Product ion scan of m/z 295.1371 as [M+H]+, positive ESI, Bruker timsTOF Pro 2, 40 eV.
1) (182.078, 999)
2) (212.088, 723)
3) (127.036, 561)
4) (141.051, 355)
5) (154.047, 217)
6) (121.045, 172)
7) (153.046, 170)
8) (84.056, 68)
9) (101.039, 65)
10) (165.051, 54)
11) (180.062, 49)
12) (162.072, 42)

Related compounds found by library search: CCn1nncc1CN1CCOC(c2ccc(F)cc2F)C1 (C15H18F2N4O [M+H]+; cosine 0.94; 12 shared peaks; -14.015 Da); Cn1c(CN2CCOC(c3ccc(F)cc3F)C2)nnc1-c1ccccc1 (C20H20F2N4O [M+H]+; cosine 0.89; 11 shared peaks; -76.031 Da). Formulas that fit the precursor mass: C9H22N6OS2 (+0.6 ppm), C14H16F2N4O (+2.1 ppm), C11H20F2N4OS (-9.4 ppm); 25 CHNOPSFCl formulas within 10 ppm. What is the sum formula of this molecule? C14H16F2N4O. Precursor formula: C14H17F2N4O+. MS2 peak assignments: 212.088 C11H12F2NO+, 182.078 C10H10F2N+, 127.036 C7H5F2+. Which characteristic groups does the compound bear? tertiary amine, benzene ring, morpholine, aryl fluoride. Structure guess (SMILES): Cn1nncc1CN1CCOC(c2ccc(F)cc2F)C1.
